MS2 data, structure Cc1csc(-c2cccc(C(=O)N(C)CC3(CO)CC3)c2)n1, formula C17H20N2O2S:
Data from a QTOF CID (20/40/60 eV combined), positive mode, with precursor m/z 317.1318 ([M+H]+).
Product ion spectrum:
+++ above 30% of base peak: 174.038 202.033 299.122 233.075 | ++ 5-30%: 176.054 317.133 147.027 | + below 5%: 159.015 173.030 98.097 130.066 140.050
CCS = 173.3
